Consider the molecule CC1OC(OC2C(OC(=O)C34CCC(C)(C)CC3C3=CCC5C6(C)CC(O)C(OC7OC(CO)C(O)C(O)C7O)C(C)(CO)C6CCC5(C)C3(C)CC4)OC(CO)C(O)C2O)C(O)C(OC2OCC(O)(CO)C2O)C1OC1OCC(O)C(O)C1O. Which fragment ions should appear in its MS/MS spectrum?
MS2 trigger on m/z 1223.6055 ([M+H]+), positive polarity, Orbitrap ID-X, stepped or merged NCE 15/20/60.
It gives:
BIG PEAKS [above 30% of base peak]: 471.3460	453.3357	309.1178	279.1073 | MID-SIZE PEAKS [5-30%]: 635.4135	489.3559	435.3252	119.0851
